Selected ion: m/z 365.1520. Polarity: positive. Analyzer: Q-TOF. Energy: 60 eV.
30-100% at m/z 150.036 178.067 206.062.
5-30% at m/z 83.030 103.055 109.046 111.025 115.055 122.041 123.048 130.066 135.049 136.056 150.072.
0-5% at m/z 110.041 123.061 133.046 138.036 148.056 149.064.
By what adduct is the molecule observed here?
[M+H]+
Q: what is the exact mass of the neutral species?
364.1435
Deduce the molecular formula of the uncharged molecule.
C18H21FN2O5
Neutral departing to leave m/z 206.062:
C7H13NO3
Best-matching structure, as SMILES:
O=C(O)CN(C(=O)c1cc(N2CCCC2=O)ccc1F)C1CCOCC1
Record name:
2-{1-[2-fluoro-5-(2-oxopyrrolidin-1-yl)phenyl]-N-(oxan-4-yl)formamido}acetic acid
